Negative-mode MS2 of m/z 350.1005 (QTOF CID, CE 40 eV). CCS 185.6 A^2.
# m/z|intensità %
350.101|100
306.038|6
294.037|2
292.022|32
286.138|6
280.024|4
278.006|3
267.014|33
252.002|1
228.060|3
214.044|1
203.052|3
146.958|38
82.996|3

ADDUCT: [M-H]-
NEUTRAL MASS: 351.1075
PRECURSOR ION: C16H20N3O2S2-
FRAGMENTS: 306.038 C13H12N3O2S2-, 292.022 C12H10N3O2S2-, 278.006 C11H8N3O2S2-, 267.014 C10H9N3O2S2-, 146.958 C4H3O2S2-
FORMULA: C16H21N3O2S2
RDBE: 8
GROUPS: aniline nitrogen; sulfonamide; pyridine; piperidine; thiophene
SMILES: Cc1cc(NS(=O)(=O)c2ccsc2)cnc1N1CCCCC1C
